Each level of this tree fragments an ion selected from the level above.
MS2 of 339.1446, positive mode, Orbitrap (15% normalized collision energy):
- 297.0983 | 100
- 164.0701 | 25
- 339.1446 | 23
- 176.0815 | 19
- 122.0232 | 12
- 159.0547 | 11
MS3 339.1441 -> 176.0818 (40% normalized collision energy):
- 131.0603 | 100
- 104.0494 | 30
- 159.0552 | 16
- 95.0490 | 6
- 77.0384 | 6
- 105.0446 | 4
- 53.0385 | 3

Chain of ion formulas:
C18H19N4O3+ -(C9H9NO2)-> C9H10N3O+
Question: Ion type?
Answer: [M+H]+
Question: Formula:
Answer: C18H18N4O3
Question: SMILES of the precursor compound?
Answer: CC(C)Oc1ccc(C(=O)NCc2nccnc2-c2ccco2)cn1
